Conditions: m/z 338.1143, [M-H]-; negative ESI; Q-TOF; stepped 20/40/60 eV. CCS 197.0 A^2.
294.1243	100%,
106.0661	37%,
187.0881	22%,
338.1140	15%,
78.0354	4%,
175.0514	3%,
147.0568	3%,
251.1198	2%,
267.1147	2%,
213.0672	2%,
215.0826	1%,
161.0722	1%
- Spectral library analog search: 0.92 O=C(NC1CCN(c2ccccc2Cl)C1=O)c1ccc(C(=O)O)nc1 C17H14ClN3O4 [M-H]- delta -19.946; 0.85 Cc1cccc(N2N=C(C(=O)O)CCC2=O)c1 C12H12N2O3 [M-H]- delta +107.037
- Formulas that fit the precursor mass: C18H17N3O4 (-1.0 ppm), C9H19FN7O4P (-1.3 ppm), C10H22Cl2F3N5 (+3.4 ppm), C16H22NO5P (-5.8 ppm), C14H21N5OS2 (+8.3 ppm); 63 CHNOPSFCl formulas within 10 ppm
- Which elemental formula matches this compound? C18H17N3O4
- For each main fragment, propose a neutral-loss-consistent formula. 294.1243 C17H16N3O2-, 187.0881 C11H11N2O-, 175.0514 C9H7N2O2-, 106.0661 C7H8N-, 78.0354 C5H4N-
- Resolved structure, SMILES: n1cc(C(=O)NC2CCN(c3ccc(C)cc3)C2=O)ccc1C(=O)O
